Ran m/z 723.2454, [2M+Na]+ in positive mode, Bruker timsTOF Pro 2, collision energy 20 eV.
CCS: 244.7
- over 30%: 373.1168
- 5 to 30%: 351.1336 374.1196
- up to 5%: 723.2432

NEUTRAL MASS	350.1278
FORMULA	C17H19FN2O5
FRAGMENTS	373.1168 C17H19FN2NaO5+
